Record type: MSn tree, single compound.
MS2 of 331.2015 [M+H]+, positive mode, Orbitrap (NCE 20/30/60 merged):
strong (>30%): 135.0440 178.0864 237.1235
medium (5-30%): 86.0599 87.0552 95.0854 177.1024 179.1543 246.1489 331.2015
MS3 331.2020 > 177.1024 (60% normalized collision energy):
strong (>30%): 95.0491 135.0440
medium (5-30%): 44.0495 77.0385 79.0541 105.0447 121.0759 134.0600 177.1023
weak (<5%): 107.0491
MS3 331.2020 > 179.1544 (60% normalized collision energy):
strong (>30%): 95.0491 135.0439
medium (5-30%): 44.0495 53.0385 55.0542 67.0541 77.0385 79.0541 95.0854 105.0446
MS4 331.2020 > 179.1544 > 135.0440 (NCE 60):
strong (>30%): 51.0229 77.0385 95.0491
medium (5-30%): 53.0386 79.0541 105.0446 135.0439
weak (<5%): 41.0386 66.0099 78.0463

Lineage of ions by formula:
C19H27N2O3+ -(C9H14O2)-> C10H13N2O+
C19H27N2O3+ -(C8H8O3)-> C11H19N2+
What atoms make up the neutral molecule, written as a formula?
C19H26N2O3
What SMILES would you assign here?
CC(=O)N1CCN(C(=O)c2occ3c2CCC3)CC12CCCCC2
